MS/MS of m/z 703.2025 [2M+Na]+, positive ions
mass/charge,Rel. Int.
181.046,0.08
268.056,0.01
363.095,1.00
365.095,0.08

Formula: C16H18F2N2O2S
Fragments: 181.046 C10H7F2O+
Smiles: CN(C)C(=O)C1CSCN1C(=O)C1CC1c1c(F)cccc1F
Instrument: Bruker timsTOF Pro 2
Collision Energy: 60 eV
Ccs: 249.0
